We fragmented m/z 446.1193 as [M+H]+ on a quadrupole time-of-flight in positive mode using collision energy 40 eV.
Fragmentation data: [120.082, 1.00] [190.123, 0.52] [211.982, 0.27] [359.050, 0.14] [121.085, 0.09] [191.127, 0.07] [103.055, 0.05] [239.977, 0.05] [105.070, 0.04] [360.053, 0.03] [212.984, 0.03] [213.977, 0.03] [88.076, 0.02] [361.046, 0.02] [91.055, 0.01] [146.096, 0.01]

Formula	C19H22F3N3O2S2
Smiles	Cc1nc(SC(F)(F)F)sc1CC(=O)NC(CN1CCOCC1)c1ccccc1
